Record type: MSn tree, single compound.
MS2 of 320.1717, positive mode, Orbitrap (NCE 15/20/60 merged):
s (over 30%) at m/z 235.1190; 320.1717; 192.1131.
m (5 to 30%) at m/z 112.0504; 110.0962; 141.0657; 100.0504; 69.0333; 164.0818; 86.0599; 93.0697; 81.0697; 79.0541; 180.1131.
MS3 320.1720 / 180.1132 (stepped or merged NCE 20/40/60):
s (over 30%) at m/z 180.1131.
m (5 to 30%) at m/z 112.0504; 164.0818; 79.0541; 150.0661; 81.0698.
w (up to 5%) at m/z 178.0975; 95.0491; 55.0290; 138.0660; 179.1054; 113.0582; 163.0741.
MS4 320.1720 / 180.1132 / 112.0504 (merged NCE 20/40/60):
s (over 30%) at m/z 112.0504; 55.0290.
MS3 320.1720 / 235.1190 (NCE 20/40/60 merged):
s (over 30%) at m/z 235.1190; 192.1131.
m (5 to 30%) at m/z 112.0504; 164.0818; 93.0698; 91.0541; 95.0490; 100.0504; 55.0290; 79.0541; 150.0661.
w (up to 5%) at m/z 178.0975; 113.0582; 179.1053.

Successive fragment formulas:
C15H22N5O3+, minus C6H8N2O2 gives C9H14N3O+, minus C5H8 gives C4H6N3O+
C15H22N5O3+, minus C4H7NO gives C11H15N4O2+
Question: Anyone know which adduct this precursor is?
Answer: [M+H]+
Question: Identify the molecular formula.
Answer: C15H21N5O3
Question: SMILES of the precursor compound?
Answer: Cn1c(C2C(C3CC3)CCN2C(=O)N2CCCC2=O)n[nH]c1=O
